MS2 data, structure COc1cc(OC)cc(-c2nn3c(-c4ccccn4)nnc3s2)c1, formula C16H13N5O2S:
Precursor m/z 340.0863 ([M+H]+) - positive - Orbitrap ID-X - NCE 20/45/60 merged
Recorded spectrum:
- Large (>30%): 105.044 / 340.086 [C16H14N5O2S+]
- Medium (5-30%): 125.059 [C7H9O2+] / 325.063 [C15H11N5O2S+]
- Small (<5%): 96.044 / 149.071 / 178.073 / 296.060 [C14H10N5OS+]
